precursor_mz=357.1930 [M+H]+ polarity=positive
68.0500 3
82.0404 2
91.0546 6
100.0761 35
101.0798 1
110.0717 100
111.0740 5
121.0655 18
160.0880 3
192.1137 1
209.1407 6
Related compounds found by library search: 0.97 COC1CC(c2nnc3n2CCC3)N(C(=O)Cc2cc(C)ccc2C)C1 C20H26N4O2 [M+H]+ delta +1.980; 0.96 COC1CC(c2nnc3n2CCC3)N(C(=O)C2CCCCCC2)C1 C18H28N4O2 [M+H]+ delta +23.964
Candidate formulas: C19H24N4O3 (+2.5 ppm), C14H24F4N4O2 (+6.1 ppm), C14H22F2N8O (-7.7 ppm), C16H25F5N2O (-8.4 ppm); 48 CHNOPSFCl formulas within 10 ppm
Molecular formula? C19H24N4O3
Label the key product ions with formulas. 209.1407 C10H17N4O+, 121.0655 C8H9O+, 110.0717 C5H8N3+, 100.0761 C5H10NO+, 91.0546 C7H7+
Are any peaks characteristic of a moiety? 91.0546 = benzyl/tropylium
How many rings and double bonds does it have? 10
Q: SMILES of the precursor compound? COc1ccccc1CC(=O)N1CC(OC)CC1c1nnc2n1CCC2
MS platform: Bruker timsTOF Pro 2
Which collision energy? 40 eV
Collision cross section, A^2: 183.2
